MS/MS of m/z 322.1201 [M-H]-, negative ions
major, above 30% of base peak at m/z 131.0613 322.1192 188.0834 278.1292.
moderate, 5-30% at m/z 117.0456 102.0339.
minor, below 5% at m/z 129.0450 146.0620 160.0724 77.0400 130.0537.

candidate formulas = C12H22ClF4NO2 (-0.4 ppm), C18H17N3O3 (+1.2 ppm), C13H17F4N3O2 (+5.2 ppm), C14H23ClFNO4 (-8.0 ppm); 42 CHNOPSFCl formulas within 10 ppm
formula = C18H17N3O3
groups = carboxylic acid; amide; benzene ring; pyrazole
smiles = CN(Cc1ccc(C(=O)O)cc1)C(=O)Cn1ncc2ccccc21
instrument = Bruker timsTOF Pro 2
collision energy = 20/40/60 eV combined
ccs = 185.9
